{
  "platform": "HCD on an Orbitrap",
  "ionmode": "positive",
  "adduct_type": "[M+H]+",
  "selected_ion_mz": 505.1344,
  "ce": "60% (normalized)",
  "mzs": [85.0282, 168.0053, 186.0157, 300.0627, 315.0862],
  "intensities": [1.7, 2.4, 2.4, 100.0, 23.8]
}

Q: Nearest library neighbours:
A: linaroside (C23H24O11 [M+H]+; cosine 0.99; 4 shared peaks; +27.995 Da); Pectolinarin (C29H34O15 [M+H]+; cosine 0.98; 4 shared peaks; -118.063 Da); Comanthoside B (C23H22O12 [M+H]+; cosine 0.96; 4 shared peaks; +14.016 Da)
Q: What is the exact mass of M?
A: 504.1268
Q: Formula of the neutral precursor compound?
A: C24H24O12
Q: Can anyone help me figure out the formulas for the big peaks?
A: 315.0862 C17H15O6+; 300.0627 C16H12O6+
Q: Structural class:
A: Phenylpropanoids and polyketides / Flavonoids
Q: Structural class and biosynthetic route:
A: Shikimates and Phenylpropanoids; Flavonoids; Flavones
Q: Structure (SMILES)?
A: c1cc(OC)ccc1-c1cc(=O)c2c(O)c(OC)c(OC3OC(C(=O)OC)C(O)C(O)C3O)cc2o1
Q: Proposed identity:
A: Comanthosid A
Q: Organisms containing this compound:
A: Comanthosphace japonica
